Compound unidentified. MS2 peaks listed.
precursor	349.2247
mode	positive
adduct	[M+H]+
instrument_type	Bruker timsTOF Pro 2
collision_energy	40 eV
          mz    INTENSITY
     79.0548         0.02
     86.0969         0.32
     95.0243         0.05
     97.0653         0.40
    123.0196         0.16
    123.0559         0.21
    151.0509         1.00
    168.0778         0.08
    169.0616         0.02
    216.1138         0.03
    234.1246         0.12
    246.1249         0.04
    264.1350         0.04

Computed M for [M+H]+: 349.2247 - 1.0073 = 348.2174
20 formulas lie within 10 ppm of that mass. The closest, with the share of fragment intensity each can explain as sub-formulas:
C11H28N10OS +1.7 ppm, 93%
C18H28N4O3 +3.7 ppm, 100%
C13H29ClN8O +6.1 ppm, 88%
C13H26F2N8O -6.7 ppm, 84%
C15H30ClFN6 -8.7 ppm, 88%
The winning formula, C18H28N4O3, shows a +3.7 ppm deviation and RDBE 7.
Product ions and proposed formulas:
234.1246 C12H16N3O2+, loss of C6H13NO
168.0778 C7H10N3O2+, loss of C11H19NO
151.0509 C7H7N2O2+, loss of C11H22N2O
123.0559 C6H7N2O+, loss of C12H22N2O2
123.0196 C5H3N2O2+, loss of C13H26N2O
97.0653 C6H9O+, loss of C12H20N4O2
86.0969 C5H12N+, loss of C13H17N3O3
Fragment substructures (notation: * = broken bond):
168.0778 *NC(=O)c1cnc(OCC)cn1
151.0509 *C(=O)c1cnc(OCC)cn1
123.0559 *c1cnc(OCC)cn1
123.0196 *Oc1cnc(C(*)=O)cn1
Hence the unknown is CCOc1cnc(C(=O)NCC2(N3CCCCC3)CCOCC2)cn1, corresponding to C18H28N4O3.
